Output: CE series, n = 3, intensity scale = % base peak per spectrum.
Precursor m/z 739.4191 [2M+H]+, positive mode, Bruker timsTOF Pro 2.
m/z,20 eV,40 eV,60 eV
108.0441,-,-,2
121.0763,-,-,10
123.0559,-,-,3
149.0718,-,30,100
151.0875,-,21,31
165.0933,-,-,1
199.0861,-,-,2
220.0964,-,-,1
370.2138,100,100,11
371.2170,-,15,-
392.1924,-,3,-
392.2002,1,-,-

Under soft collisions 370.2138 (C21H28N3O3+) leads; under hard collisions 149.0718 (C8H9N2O+) leads.
FRAGMENTS: 370.2138 C21H28N3O3+, 151.0875 C8H11N2O+, 149.0718 C8H9N2O+
FORMULA: C21H27N3O3
SMILES: CCOc1cc2c(cc1OCC)CN(C(=O)c1cn(C)nc1C1CC1)CC2
